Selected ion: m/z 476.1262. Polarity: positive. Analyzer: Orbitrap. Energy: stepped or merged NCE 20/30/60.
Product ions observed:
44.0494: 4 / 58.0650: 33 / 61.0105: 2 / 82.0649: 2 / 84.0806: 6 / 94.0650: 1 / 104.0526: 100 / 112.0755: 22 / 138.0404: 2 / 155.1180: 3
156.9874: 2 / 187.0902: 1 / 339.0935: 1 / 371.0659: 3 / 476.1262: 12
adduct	[M+H]+
formula	C20H30ClN3O2S3
precursor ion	C20H31ClN3O2S3+
groups	amide; tertiary amine; thioether; benzene ring; piperidine; aryl chloride
smiles	CN(C)CCSSCCNC(=O)C1CCN(C(=O)CSc2ccc(Cl)cc2)CC1
name	6H05
